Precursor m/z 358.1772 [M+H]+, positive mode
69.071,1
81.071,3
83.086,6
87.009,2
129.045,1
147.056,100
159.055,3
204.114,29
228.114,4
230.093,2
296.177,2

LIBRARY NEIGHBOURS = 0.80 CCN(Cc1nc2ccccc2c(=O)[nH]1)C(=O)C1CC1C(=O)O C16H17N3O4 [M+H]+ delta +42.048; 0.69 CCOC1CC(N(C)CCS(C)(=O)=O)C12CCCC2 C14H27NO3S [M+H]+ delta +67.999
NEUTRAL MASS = 357.1689
CANDIDATE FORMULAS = C11H25ClFN7O3 (+2.2 ppm), C19H23N3O4 (+3.0 ppm), C11H28ClN7O2S (-4.1 ppm), C12H28FN5O2S2 (+8.6 ppm); 53 CHNOPSFCl formulas within 10 ppm
FORMULA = C19H23N3O4
FRAGMENTS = 228.114 C13H14N3O+, 204.114 C11H14N3O+, 159.055 C9H7N2O+, 147.056 C8H7N2O+, 83.086 C6H11+
GROUPS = carboxylic acid; amide; benzene ring; pyrimidine
NAME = 2-cyclopentyl-2-{ethyl[(4-oxo-3,4-dihydroquinazolin-2-yl)methyl]carbamoyl}acetic acid
SMILES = CCN(Cc1nc2ccccc2c(=O)[nH]1)C(=O)C(C(=O)O)C1CCCC1
INSTRUMENT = Bruker timsTOF Pro 2
COLLISION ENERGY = 40 eV
CCS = 185.2
